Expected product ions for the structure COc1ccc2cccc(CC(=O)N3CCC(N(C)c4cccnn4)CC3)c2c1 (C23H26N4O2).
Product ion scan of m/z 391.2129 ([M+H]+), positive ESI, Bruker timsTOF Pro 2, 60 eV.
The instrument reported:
strong (>30%): 171.0811
medium (5-30%): 84.0810 110.0717 128.0626 156.0578
weak (<5%): 141.0702
CCS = 186.7
